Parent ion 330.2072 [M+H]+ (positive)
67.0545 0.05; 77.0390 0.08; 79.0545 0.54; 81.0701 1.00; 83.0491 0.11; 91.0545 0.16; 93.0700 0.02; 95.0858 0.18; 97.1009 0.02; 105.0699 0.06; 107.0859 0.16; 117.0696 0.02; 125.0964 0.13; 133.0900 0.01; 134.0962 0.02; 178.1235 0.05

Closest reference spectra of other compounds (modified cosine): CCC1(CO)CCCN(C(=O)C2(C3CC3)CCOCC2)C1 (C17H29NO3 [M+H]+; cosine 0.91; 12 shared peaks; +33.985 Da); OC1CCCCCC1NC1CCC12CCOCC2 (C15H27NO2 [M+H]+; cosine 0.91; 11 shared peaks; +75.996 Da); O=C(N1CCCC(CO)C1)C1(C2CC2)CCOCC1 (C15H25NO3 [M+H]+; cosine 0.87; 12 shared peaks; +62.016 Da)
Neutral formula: C20H27NO3
Annotated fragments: 125.0964 C8H13O+, 107.0859 C8H11+, 95.0858 C7H11+, 91.0545 C7H7+, 83.0491 C5H7O+, 81.0701 C6H9+, 79.0545 C6H7+, 77.0390 C6H5+
Indicative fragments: 77.0390 = phenyl
Which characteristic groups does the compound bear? amide, benzene ring, morpholine
Putative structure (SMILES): C1(CC=C)(C(=O)N2CCOC(C)(c3ccccc3)C2)CCOCC1
Instrument: Bruker timsTOF Pro 2
CE: 40 eV
CCS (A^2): 172.2
